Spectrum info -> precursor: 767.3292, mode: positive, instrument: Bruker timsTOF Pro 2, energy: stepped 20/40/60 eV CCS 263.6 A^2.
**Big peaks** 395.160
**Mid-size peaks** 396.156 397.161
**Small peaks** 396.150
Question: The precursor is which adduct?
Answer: [2M+Na]+
Question: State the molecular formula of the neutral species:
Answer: C20H24N2O5
Question: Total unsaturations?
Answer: 10
